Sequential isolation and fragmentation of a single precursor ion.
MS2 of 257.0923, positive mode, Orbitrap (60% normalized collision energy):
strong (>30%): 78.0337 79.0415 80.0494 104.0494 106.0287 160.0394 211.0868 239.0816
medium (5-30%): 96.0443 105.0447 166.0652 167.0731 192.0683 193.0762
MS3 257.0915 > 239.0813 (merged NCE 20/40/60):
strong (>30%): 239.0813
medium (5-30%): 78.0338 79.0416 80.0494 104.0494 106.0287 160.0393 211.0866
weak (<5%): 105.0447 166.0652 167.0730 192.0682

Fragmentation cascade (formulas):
C14H13N2O3+ -(H2O)-> C14H11N2O2+
1. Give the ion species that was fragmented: [M+H]+
2. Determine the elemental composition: C14H12N2O3
3. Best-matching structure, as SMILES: Cc1cccc(C(=O)O)c1NC(=O)c1ccncc1
